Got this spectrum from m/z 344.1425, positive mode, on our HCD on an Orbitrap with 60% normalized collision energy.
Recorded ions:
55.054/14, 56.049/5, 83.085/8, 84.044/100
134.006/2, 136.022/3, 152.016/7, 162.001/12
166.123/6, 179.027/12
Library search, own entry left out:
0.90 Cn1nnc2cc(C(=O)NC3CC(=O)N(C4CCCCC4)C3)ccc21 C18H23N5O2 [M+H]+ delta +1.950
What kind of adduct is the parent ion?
[M+H]+
Candidate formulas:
C18H21N3O2S (-0.7 ppm), C9H23FN7O2PS (-1.0 ppm), C20H22ClNO2 (+3.8 ppm); 27 CHNOPSFCl formulas within 5 ppm
Determine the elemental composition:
C18H21N3O2S
Assign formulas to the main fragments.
179.027 C8H7N2OS+, 166.123 C10H16NO+, 162.001 C8H4NOS+, 136.022 C7H6NS+, 84.044 C4H6NO+, 83.085 C6H11+, 56.049 C3H6N+, 55.054 C4H7+
What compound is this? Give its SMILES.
O=C(NC1CC(=O)N(C2CCCCC2)C1)c1cnc2ccsc2c1
